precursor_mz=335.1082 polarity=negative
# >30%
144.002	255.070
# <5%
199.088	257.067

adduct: [M-H]-
formula: C16H18ClFN4O
smiles: O=C(Nc1ccc(F)c(Cl)c1)C1CCN(Cc2ncc[nH]2)CC1
instrument: Bruker timsTOF Pro 2
collision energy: 40 eV
ccs: 177.1
